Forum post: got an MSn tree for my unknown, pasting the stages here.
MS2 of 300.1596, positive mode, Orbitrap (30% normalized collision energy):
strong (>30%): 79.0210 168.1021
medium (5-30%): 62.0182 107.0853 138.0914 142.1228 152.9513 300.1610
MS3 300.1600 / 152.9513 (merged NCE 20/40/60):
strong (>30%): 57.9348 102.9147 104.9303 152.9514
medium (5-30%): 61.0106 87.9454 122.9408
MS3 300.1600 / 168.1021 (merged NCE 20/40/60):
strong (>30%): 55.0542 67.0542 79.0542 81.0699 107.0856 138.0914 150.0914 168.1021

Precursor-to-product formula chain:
C18H22NO3+, minus C9H8O gives C9H14NO2+
1. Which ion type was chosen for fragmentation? [M+H-H2O]+
2. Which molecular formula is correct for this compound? C18H23NO4
3. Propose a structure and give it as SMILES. O=C(O)C(CC(=O)N1CCC2(CCOCC2)C1)c1ccccc1
